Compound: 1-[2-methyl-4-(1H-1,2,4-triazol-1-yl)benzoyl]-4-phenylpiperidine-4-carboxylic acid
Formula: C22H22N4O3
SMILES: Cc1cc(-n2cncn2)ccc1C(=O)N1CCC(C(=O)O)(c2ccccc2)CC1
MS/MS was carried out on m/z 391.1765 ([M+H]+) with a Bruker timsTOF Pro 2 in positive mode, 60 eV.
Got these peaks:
# mass	INTENSITY
391.175	0.04
345.171	0.10
215.094	0.22
186.067	0.21
173.095	0.09
159.080	1.00
158.072	0.25
131.061	0.28
104.050	0.07
91.054	0.04
90.047	0.05
89.039	0.12
Ion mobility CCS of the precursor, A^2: 211.1
